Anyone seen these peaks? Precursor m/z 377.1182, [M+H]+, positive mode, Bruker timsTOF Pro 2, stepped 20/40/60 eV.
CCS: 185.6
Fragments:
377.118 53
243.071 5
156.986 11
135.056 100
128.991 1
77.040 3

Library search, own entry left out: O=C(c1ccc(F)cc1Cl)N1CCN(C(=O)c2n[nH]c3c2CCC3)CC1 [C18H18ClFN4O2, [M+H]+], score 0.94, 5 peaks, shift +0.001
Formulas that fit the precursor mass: C13H21ClF4N4S (-0.6 ppm), C18H18ClFN4O2 (+1.8 ppm), C14H23ClF2O7 (+2.4 ppm), C9H19F6N4O3P (+2.7 ppm); 133 CHNOPSFCl formulas within 10 ppm
What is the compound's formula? C18H18ClFN4O2
Precursor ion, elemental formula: C18H19ClFN4O2+
Precursor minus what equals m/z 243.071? C7H6N2O
Deduced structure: O=C(c1n[nH]c2c1CCC2)N1CCN(C(=O)c2c(F)cccc2Cl)CC1
